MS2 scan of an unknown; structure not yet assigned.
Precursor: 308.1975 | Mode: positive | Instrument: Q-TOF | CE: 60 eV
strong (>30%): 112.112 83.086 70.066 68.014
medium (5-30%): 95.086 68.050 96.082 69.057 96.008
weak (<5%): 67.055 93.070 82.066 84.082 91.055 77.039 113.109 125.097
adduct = [M+H]+
formula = C16H25N3O3
smiles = CC(=O)N1CCC(NC(=O)c2conc2C(C)C)C(C)(C)C1
